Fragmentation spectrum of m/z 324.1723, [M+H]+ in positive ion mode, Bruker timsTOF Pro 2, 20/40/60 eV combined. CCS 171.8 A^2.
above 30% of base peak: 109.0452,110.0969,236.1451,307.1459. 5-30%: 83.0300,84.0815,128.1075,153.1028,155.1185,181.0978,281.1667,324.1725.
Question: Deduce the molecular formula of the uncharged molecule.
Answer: C16H22FN3O3
Question: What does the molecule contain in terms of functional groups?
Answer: amide; imide; tertiary amine; urea; benzene ring; piperidine; aryl fluoride
Question: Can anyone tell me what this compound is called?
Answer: {2-[(3S)-3-[(2-fluorophenyl)methoxy]piperidin-1-yl]propanoyl}urea
Question: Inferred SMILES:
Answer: CC(C(=O)NC(N)=O)N1CCCC(OCc2ccccc2F)C1
